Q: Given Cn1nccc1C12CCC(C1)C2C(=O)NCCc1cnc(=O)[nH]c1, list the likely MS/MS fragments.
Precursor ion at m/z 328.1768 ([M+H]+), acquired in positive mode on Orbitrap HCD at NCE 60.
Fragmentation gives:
30-100%: 79.0541 [C6H7+]; 95.0602 [C5H7N2+]; 97.0759 [C5H9N2+]; 123.0551 [C6H7N2O+]; 145.0759 [C9H9N2+]; 146.0837 [C9H10N2+]; 147.0915 [C9H11N2+]; 161.1072 [C10H13N2+]
5-30%: 80.0493; 83.0602 [C4H7N2+]; 106.0650 [C7H8N+]; 120.0806 [C8H10N+]; 133.0759 [C8H9N2+]; 159.0915 [C10H11N2+]; 171.0916 [C11H11N2+]; 189.1021 [C11H13N2O+]
